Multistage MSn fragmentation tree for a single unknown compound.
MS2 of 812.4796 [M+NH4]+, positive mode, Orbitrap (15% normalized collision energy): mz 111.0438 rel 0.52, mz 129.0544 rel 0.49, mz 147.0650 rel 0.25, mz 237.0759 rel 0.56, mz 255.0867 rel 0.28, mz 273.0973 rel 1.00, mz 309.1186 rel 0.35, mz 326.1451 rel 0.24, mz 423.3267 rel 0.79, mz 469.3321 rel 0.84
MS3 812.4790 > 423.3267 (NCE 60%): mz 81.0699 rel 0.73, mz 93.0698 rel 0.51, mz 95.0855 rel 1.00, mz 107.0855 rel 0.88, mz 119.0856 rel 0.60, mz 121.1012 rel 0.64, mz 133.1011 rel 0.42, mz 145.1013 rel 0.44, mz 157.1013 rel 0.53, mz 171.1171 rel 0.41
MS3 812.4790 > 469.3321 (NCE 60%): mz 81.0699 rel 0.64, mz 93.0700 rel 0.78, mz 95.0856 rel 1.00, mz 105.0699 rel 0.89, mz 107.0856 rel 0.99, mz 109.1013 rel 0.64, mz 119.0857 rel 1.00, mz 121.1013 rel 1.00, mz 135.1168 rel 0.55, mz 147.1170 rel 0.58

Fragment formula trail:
C42H70NO14+ -(C13H27NO12)-> C29H43O2+
C42H70NO14+ -(C12H25NO10)-> C30H45O4+
1. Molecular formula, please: C42H66O14
2. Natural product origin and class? Terpenoids; Triterpenoids
3. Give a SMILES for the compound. CC1CCC2(C(=O)O)CCC3(C(=O)O)C(=CCC4C5(C)CCC(OC6OC(C)C(OC7OC(CO)C(O)C(O)C7O)C(O)C6O)C(C)(C)C5CCC43C)C2C1C
